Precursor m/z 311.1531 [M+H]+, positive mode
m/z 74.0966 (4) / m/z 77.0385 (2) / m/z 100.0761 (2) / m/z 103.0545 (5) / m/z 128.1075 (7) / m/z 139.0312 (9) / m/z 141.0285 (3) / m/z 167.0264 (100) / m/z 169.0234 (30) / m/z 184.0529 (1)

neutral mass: 310.1448
formula: C16H23ClN2O2
precursor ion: C16H24ClN2O2+
groups: amide, benzene ring, aryl chloride
smiles: CCN(CC)C(=O)CCNC(=O)c1cc(C)c(C)cc1Cl
instrument: Bruker timsTOF Pro 2
collision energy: 40 eV
ccs: 177.1
